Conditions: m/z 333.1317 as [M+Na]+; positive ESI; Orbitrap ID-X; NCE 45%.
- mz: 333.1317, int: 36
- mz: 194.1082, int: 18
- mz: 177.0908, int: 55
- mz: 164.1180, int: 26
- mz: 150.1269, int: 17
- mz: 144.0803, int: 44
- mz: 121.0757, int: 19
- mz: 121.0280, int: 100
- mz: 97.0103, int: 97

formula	C17H18N4O2
precursor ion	C17H18N4NaO2+
fragments	144.0803 C10H10N+
rdbe	11
groups	amide; benzene ring; indole
smiles	Cn1cc(CC(=O)NCCn2ncccc2=O)c2ccccc21
